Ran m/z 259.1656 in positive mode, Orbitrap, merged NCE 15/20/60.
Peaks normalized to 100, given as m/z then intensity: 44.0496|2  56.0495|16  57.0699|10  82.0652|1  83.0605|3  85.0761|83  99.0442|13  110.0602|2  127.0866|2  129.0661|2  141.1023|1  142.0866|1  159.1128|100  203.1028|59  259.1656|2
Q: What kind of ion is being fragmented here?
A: [M+H]+
Q: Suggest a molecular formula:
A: C12H22N2O4
Q: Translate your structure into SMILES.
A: COC(=O)CC1CNCCN1C(=O)OC(C)(C)C
